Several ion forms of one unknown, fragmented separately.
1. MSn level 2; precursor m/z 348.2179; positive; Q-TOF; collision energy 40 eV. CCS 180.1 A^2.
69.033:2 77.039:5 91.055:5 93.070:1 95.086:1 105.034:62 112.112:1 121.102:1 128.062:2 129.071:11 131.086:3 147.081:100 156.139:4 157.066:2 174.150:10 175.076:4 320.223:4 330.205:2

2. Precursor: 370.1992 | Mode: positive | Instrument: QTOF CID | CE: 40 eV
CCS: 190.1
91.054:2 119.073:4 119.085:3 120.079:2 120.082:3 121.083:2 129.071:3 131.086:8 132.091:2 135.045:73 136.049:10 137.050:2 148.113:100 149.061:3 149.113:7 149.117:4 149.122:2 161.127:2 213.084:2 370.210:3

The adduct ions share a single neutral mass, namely 347.2106 from 348.2179 as [M+H]+; 347.2100 from 370.1992 as [M+Na]+.
Question: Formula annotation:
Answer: C20H29NO4
Question: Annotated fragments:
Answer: from the [M+Na]+ precursor, 148.113 C10H14N+; 135.045 C8H7O2+; 131.086 C10H11+; 119.073 C8H9N+
Question: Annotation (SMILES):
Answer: O=C(N1CCC(CCO)(CCO)CC1)C1(c2ccccc2)CCCO1
